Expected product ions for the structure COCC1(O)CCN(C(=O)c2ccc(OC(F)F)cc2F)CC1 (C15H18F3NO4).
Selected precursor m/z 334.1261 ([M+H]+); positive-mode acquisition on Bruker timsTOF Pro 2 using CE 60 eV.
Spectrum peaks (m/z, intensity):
strong (>30%): 139.020
medium (5-30%): 83.030 189.017
weak (<5%): 111.025
